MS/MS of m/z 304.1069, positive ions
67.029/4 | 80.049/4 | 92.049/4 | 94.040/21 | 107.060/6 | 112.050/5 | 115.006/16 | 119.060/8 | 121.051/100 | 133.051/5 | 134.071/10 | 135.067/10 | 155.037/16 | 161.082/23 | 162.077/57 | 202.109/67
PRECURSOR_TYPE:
[M+H]+
Which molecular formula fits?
C13H14ClN7
Fragmentation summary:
202.109 C10H12N5+; 162.077 C7H8N5+; 161.082 C8H9N4+; 121.051 C5H5N4+; 115.006 C4H4ClN2+
IHD?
10
Give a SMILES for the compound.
Cc1nnc2c(N3CC(Cn4cc(Cl)cn4)C3)nccn12
Instrument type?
Orbitrap ID-X
CE:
NCE 60
